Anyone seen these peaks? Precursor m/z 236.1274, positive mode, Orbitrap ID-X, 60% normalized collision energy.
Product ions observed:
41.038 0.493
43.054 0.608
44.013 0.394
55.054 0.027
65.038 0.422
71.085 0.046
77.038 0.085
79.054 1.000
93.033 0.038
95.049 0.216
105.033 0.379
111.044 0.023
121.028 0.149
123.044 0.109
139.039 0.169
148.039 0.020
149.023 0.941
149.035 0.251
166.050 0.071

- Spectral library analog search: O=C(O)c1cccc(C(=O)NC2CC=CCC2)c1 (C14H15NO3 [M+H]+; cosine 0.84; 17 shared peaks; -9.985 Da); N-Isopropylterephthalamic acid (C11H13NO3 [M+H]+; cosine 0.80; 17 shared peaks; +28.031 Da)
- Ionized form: [M+H]+
- Candidate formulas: C8H18ClN5O (+0.6 ppm), C7H18N5O2P (+1.3 ppm), C13H17NO3 (-3.1 ppm); 5 CHNOPSFCl formulas within 5 ppm
- Deduce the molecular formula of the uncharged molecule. C13H17NO3
- From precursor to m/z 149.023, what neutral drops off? C5H13N
- Please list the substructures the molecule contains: carboxylic acid; amide; benzene ring
- SMILES: CC(C)(C)CNC(=O)c1ccc(C(=O)O)cc1
